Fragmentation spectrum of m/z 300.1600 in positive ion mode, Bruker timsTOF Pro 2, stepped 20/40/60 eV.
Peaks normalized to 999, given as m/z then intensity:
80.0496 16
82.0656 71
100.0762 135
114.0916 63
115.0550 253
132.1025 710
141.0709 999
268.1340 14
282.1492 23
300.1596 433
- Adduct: [M+H]+
- MONOISOTOPIC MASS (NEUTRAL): 299.1521
- Write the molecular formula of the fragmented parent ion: C18H22NO3+
- For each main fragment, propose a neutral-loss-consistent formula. 141.0709 C11H9+, 132.1025 C6H14NO2+, 100.0762 C5H10NO+
- Ion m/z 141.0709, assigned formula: C11H9+
- Seeing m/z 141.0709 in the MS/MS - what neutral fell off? C7H13NO3
- Assigned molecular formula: C18H21NO3
- What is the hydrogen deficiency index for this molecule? 9
- Groups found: amide, alcohol, methoxy, benzene ring, pyrrolidine
- Any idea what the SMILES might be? COC1CC(CO)N(C(=O)Cc2ccc3ccccc3c2)C1
